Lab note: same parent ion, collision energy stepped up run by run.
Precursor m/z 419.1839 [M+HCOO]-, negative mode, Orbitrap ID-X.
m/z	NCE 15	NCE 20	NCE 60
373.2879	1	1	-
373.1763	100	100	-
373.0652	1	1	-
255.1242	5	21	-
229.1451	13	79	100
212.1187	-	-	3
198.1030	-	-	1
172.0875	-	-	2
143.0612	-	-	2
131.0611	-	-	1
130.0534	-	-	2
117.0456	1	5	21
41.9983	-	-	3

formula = C21H22N6O
smiles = CN1CCC(NC(=O)Nc2ccc(C#N)cc2)CC1c1nc2ccccc2[nH]1
name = Glasdegib
